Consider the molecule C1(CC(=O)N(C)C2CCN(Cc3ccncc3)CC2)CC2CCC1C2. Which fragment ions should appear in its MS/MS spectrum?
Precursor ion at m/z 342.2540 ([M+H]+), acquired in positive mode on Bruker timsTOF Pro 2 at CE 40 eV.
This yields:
175.124 100 "C11H15N2+"
109.102 9 "C8H13+"
92.050 8 "C6H6N+"
206.166 8 "C12H20N3+"
121.076 7 "C7H9N2+"
67.054 3 "C5H7+"
342.255 3 "C21H32N3O+"
CCS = 186.8
